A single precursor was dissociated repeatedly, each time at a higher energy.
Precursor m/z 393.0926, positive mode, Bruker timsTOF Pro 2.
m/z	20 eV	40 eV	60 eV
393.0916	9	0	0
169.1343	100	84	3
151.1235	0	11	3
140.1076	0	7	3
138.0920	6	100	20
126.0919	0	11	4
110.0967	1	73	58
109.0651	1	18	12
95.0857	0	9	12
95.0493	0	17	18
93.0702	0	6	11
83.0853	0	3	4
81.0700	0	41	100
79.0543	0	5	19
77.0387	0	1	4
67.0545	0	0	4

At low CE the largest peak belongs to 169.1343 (C9H17N2O+); by high CE, 81.0700 (C6H9+) is largest.
Which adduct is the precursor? [M+H]+. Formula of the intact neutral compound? C17H21BrN4O2. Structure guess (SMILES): CNC(=O)C1CCCCC1NCc1nnc(-c2ccccc2Br)o1.
